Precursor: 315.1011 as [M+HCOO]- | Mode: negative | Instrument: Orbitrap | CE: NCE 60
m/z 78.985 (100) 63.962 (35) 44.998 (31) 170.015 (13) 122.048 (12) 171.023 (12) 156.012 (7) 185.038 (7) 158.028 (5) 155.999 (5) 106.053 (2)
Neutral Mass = 270.1038
Candidate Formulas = C10H20FO5P (-1.3 ppm), C11H20ClFO4 (-1.9 ppm), C10H20F2N2S2 (-2.6 ppm), C12H18N2O3S (-3.4 ppm); 13 CHNOPSFCl formulas within 5 ppm
Formula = C12H18N2O3S
Fragments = 170.015 C6H6N2O2S-; 78.985 CH3O2S-; 63.962 O2S-
Groups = sulfone, alcohol, pyridine
Smiles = CS(=O)(=O)c1ccc(NCC2(O)CCCC2)nc1
